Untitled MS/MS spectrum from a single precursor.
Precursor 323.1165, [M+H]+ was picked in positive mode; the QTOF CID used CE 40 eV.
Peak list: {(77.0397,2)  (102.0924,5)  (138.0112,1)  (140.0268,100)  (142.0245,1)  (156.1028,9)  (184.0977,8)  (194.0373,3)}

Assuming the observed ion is [M+H]+, M is 323.1165 - 1.0073 = 322.1092 Da.
Entry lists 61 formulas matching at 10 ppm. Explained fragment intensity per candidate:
C11H16F2N4O5 +1.1 ppm, 100%
C14H18N4O3S -2.3 ppm, 100%
C16H19ClN2O3 +2.5 ppm, 99%
Fragment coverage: C16H19ClN2O3 equals C11H16F2N4O5. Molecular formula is C16H19ClN2O3 (+2.5 ppm, RDBE 8).
Fragments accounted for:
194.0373 C10H9ClNO+, loss of C6H11NO2
184.0977 C9H14NO3+, loss of C7H6ClN
156.1028 C8H14NO2+, loss of C8H6ClNO
140.0268 C7H7ClN+, loss of C9H13NO3
102.0924 C5H12NO+, loss of C11H8ClNO2
Name: 1-(2-chlorophenyl)-4-(1,4-oxazepane-4-carbonyl)pyrrolidin-2-one; Formula: C16H19ClN2O3; SMILES: O=C(C1CC(=O)N(c2ccccc2Cl)C1)N1CCCOCC1
